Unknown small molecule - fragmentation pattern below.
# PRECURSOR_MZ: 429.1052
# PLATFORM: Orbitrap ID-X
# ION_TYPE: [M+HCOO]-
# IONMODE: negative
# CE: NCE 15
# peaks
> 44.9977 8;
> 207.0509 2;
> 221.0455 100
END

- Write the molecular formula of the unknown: C17H20O10
- What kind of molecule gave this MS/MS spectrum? Coumarins and derivatives / Coumarin glycosides
- Structure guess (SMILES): O1C(CO)C(O)C(O)C(O)C1Oc1c(OC)cc2ccc(=O)oc2c1OC
- Compound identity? Calycanthoside
- Producer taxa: Eleutherococcus senticosus, Salsola laricifolia, Artemisia minor
